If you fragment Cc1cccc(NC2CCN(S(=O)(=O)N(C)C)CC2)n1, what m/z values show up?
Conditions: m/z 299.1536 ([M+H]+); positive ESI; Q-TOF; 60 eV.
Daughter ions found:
108.012(1.00) <C2H6NO2S+>
92.050(0.68) <C6H6N+>
109.076(0.43) <C6H9N2+>
80.050(0.31) <C5H6N+>
82.065(0.28) <C5H8N+>
107.061(0.18) <C6H7N2+>
135.092(0.15) <C8H11N2+>
84.081(0.13) <C5H10N+>
133.077(0.10) <C8H9N2+>
68.049(0.09) <C4H6N+>
93.996(0.08) <CH4NO2S+>
65.039(0.08) <C5H5+>
147.091(0.07) <C9H11N2+>
81.057(0.06) <C5H7N+>
110.007(0.06)
67.042(0.06) <C4H5N+>
121.076(0.04) <C7H9N2+>
94.065(0.03) <C6H8N+>
92.016(0.03) <C2H6NOS+>
171.024(0.02) <C6H7N2O2S+>
CCS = 163.0
